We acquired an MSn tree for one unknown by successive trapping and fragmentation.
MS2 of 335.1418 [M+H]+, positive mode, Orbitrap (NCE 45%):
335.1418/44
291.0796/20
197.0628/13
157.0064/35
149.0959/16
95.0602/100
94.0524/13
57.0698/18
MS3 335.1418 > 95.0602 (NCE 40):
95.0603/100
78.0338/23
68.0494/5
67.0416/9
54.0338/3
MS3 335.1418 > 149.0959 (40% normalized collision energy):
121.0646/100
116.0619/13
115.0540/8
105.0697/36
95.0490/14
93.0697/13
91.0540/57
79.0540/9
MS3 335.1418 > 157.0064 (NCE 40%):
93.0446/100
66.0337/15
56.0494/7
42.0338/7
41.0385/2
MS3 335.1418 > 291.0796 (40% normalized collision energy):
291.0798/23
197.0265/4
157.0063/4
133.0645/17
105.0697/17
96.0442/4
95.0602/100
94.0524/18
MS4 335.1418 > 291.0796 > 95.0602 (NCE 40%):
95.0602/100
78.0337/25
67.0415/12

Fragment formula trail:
C17H23N2O3S+ -(C12H16O3S)-> C5H7N2+
C17H23N2O3S+ -(C7H10N2O2S)-> C10H13O+
C17H23N2O3S+ -(C12H18O)-> C5H5N2O2S+
C17H23N2O3S+ -(C3H8)-> C14H15N2O3S+ -(C9H8O3S)-> C5H7N2+
{"formula": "C17H22N2O3S", "smiles": "c1c(C(C)(C)C)ccc(OCC)c1S(=O)(=O)Nc1ccncc1"}
